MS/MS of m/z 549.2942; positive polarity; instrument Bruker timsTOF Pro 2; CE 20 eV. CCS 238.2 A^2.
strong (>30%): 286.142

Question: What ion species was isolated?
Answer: [2M+Na]+
Question: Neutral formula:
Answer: C15H21NO3
Question: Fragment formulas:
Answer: 286.142 C15H21NNaO3+
